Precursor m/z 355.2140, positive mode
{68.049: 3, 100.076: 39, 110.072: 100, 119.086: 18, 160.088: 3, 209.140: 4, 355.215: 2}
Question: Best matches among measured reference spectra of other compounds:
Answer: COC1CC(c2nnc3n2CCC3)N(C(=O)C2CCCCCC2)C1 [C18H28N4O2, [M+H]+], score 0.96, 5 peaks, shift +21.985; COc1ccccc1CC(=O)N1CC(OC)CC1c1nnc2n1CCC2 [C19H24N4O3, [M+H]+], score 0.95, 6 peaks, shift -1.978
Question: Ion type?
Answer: [M+H]+
Question: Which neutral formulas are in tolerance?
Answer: C15H29F3N4S (+0.6 ppm), C20H26N4O2 (+3.2 ppm), C17H27F5N2 (-7.7 ppm); 37 CHNOPSFCl formulas within 10 ppm
Question: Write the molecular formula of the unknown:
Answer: C20H26N4O2
Question: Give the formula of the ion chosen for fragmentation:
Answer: C20H27N4O2+
Question: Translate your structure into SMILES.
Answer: COC1CC(c2nnc3n2CCC3)N(C(=O)Cc2cc(C)ccc2C)C1
Question: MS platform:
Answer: Bruker timsTOF Pro 2
Question: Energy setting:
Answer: 40 eV
Question: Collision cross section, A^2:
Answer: 185.9
